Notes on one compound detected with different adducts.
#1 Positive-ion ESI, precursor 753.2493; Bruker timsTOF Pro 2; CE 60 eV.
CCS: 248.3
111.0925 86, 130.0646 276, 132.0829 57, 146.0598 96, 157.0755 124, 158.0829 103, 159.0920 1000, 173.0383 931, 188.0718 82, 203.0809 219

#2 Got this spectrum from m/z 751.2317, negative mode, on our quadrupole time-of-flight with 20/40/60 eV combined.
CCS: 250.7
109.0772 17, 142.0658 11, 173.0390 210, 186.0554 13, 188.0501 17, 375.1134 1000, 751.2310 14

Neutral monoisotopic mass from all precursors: 376.1210 from 753.2493 as [2M+H]+, 376.1195 from 751.2317 as [2M-H]-.
Q: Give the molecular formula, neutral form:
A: C17H20N4O4S
Q: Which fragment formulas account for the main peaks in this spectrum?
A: from the [2M+H]+ precursor, 159.0920 C10H11N2+; 130.0646 C9H8N+; 111.0925 C6H11N2+
Q: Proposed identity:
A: 3-(1H-indol-3-yl)-2-(1,3,5-trimethyl-1H-pyrazole-4-sulfonamido)propanoic acid
Q: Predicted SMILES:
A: Cc1nn(C)c(C)c1S(=O)(=O)NC(Cc1c[nH]c2ccccc12)C(=O)O
